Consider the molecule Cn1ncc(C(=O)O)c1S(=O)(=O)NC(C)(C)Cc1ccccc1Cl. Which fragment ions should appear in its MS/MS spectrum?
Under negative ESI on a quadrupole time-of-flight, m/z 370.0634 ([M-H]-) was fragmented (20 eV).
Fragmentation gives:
200.0499 100 C7H10N3O2S-
370.0634 76 C15H17ClN3O4S-
326.0733 47 C14H17ClN3O2S-
125.0161 28 C7H6Cl-
CCS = 187.1
